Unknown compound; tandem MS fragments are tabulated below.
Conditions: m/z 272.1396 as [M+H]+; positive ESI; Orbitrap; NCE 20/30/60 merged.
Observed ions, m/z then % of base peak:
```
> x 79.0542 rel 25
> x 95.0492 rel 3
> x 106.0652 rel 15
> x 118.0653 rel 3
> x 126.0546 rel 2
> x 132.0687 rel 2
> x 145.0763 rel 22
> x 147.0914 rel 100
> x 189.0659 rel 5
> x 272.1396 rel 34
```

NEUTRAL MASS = 271.1321
PRECURSOR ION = C15H18N3O2+
FRAGMENTS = 147.0914 C9H11N2+; 145.0763 C9H9N2+; 106.0652 C7H8N+
FORMULA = C15H17N3O2
RDBE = 9
SMILES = Cc1ncc2c(n1)CCCC2NC(=O)Cc1ccco1
